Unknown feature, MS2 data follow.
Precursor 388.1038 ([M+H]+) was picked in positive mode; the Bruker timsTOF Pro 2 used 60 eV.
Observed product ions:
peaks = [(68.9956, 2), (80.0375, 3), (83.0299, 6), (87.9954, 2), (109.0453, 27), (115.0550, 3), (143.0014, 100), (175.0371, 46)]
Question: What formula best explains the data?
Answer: C17H17ClF3N3O2
Question: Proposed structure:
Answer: Cn1cc(Cl)c(C(=O)NCC2(c3cccc(OC(F)(F)F)c3)CCC2)n1
Question: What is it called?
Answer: 4-chloro-1-methyl-N-({1-[3-(trifluoromethoxy)phenyl]cyclobutyl}methyl)-1H-pyrazole-3-carboxamide
